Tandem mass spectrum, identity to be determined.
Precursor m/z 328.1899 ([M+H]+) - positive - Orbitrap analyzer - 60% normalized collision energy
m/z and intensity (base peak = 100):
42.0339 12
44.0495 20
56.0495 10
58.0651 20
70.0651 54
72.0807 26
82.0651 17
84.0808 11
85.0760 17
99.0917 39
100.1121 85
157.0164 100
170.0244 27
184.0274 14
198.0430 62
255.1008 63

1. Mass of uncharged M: 327.1826
2. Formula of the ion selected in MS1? C15H27ClN5O+
3. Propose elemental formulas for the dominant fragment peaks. 255.1008 C11H16ClN4O+, 157.0164 C6H6ClN2O+, 100.1121 C6H14N+
4. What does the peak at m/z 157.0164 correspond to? C6H6ClN2O+
5. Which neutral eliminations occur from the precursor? C4H11N (diethylamine) to 255.1008
6. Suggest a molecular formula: C15H26ClN5O
7. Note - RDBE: 5
8. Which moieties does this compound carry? tertiary amine; aniline nitrogen; piperazine; aryl chloride
9. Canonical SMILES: N(CC)(CC)CCn1ncc(N2CCN(C)CC2)c(Cl)c1=O
10. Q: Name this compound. 4-chloro-2-[2-(diethylamino)ethyl]-5-(4-methyl-1-piperazinyl)-3(2H)-pyridazinone
